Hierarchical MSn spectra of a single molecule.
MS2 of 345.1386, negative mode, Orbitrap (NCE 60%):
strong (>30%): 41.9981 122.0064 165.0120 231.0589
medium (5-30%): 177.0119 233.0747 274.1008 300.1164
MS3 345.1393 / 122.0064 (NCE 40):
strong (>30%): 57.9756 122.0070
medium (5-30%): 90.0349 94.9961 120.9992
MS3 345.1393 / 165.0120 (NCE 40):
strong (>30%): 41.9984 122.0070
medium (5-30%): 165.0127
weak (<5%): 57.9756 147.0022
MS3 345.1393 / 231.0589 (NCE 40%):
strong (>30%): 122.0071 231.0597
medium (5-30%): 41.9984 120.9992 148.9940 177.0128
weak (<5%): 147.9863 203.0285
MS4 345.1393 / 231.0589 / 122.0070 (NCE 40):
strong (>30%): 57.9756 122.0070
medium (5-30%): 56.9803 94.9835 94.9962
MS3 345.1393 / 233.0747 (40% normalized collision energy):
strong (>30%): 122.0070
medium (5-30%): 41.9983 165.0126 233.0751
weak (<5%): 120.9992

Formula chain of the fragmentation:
C17H21N4O2S-, minus C11H17N3O2 gives C6H4NS-
C17H21N4O2S-, minus C10H16N2O gives C7H5N2OS-
C17H21N4O2S-, minus C5H10N2O gives C12H11N2OS-, minus C6H7NO gives C6H4NS-
C17H21N4O2S-, minus C5H8N2O gives C12H13N2OS-
Question: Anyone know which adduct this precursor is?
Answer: [M-H]-
Question: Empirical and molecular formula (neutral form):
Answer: C17H22N4O2S
Question: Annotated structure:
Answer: C(=O)(c1cc2ccsc2[nH]1)N1CCC(N2CCCC2C(N)=O)CC1
